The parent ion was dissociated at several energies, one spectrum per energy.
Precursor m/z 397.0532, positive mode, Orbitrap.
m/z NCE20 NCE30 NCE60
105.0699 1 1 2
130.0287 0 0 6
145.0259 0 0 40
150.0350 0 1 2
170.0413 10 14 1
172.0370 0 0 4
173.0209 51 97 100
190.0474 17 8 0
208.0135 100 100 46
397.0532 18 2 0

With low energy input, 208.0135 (C8H6ClF3N+) is the prominent product ion; with high energy input, 173.0209 (C8H4F3O+) is.
adduct	[M+H]+
fragments	208.0135 C8H6ClF3N+, 190.0474 C8H7F3NO+, 173.0209 C8H4F3O+, 170.0413 C8H6F2NO+, 145.0259 C7H4F3+
formula	C16H11ClF6N2O
class	Benzenoids > Benzene and substituted derivatives > Trifluoromethylbenzenes
name	Fluopyram
smiles	O=C(NCCc1ncc(C(F)(F)F)cc1Cl)c1ccccc1C(F)(F)F
